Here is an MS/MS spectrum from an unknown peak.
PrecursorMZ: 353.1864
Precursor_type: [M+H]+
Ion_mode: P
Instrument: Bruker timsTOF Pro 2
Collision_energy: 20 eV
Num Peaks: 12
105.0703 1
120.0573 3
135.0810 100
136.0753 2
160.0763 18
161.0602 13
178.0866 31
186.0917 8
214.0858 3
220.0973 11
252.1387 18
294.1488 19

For [M+H]+ the neutral molecule weighs 353.1864 - 1.0073 = 352.1791.
48 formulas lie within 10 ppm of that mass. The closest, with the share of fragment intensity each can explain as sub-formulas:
C21H24N2O3 +1.2 ppm, 98%
C16H25ClN6O +3.7 ppm, 94%
C15H25N6O2P +4.2 ppm, 95%
C14H21FN8O2 +5.6 ppm, 95%
Result: C21H24N2O3 (+1.2 ppm, RDBE 11). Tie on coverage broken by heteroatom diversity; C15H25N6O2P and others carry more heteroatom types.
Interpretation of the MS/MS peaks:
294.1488 C19H20NO2+, loss of C2H5NO
252.1387 C17H18NO+, loss of C4H7NO2
220.0973 C12H14NO3+, loss of C9H11N
186.0917 C12H12NO+, loss of C9H13NO2
178.0866 C10H12NO2+, loss of C11H13NO
161.0602 C10H9O2+, loss of C11H16N2O
160.0763 C10H10NO+, loss of C11H15NO2
135.0810 C9H11O+, loss of C12H14N2O2
These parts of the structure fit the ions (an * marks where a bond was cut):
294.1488 *C(CC(=O)Nc1ccc2c(c1)CCC2)c1ccc(OC)cc1
220.0973 *C(=O)CC(NC(C)=O)c1ccc(OC)cc1
186.0917 *C(*)CC(=O)Nc1ccc2c(c1)CCC2
178.0866 *C(NC(C)=O)c1ccc(OC)cc1
Structure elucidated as COc1ccc(C(CC(=O)Nc2ccc3c(c2)CCC3)NC(C)=O)cc1; its formula is C21H24N2O3.
